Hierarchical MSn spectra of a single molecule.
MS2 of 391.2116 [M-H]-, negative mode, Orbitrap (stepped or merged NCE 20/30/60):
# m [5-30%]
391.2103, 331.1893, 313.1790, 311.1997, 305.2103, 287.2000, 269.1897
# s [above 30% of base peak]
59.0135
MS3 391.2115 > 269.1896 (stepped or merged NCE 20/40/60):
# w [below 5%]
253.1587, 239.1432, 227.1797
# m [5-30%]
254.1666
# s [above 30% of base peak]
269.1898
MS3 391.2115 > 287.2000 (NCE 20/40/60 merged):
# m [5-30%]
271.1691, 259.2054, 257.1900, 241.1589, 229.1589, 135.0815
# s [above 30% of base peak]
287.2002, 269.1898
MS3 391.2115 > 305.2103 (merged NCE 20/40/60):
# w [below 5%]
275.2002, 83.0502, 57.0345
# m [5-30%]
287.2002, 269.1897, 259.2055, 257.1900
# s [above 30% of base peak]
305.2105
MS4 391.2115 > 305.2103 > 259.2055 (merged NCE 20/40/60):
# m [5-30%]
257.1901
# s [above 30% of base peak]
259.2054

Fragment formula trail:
C22H31O6- -(C3H6O5)-> C19H25O-
C22H31O6- -(C3H4O4)-> C19H27O2-
C22H31O6- -(C3H2O3)-> C19H29O3- -(CH2O2)-> C18H27O-
Formula	C22H32O6
Smiles	CC(=O)OCC(=CC(=O)O)CCC1C(C=O)=CC(O)C2C(C)(C)CCCC12C
